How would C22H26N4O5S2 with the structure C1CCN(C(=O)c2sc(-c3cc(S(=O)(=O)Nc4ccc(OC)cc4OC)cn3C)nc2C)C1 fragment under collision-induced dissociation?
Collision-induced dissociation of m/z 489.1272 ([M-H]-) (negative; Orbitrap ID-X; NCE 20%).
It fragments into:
ms2 <- data.frame(Mz = c(338.0621, 474.1019, 489.1254),
  y = c(9, 18, 100),
  ann = c(NA, "C21H22N4O5S2-", "C22H25N4O5S2-"))
